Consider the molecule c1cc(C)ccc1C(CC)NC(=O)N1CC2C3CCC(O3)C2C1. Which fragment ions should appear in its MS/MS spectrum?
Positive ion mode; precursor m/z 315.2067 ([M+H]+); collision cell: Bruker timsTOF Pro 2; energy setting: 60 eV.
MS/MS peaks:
{77.040 ... 11 "C6H5+" | 79.055 ... 12 "C6H7+" | 80.052 ... 8 "C5H6N+" | 91.055 ... 3 "C7H7+" | 93.071 ... 5 "C7H9+" | 94.066 ... 2 "C6H8N+" | 95.087 ... 6 "C7H11+" | 103.055 ... 8 "C8H7+" | 105.071 ... 100 "C8H9+" | 122.097 ... 9 "C8H12N+" | 140.108 ... 11 "C8H14NO+"}
